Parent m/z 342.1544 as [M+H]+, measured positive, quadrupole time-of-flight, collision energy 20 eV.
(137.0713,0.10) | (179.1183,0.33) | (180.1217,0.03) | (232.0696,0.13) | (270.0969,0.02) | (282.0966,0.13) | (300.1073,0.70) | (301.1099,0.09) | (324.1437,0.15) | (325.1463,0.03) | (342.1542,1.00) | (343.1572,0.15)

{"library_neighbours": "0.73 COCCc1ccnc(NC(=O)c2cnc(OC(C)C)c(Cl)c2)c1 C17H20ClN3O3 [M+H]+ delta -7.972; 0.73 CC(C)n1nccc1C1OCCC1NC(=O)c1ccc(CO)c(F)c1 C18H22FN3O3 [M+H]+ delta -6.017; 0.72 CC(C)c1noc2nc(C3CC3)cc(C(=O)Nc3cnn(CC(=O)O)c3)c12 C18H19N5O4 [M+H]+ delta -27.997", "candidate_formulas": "C15H18F3N5O (+2.3 ppm), C12H19N7O5 (+6.9 ppm), C10H21F2N7O2S (+7.5 ppm), C12H27N3O4S2 (+8.3 ppm); 42 CHNOPSFCl formulas within 10 ppm", "formula": "C15H18F3N5O", "precursor_ion": "C15H19F3N5O+", "smiles": "CC(C)n1nccc1C1OCCC1Nc1ccc(C(F)(F)F)nn1", "name": "N-[(2S,3S)-2-[1-(propan-2-yl)-1H-pyrazol-5-yl]oxolan-3-yl]-6-(trifluoromethyl)pyridazin-3-amine"}
